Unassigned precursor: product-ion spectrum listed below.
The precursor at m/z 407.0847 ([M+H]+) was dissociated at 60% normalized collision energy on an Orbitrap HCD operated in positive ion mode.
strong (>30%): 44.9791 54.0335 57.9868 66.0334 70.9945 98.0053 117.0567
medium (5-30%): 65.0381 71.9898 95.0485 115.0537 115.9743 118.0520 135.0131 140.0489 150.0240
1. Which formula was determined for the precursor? C18H15N8S2+
2. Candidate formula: C18H14N8S2
3. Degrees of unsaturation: 16
4. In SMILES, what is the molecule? C(#CCSc1nnn(-c2ccccc2)n1)CSc1nnn(-c2ccccc2)n1
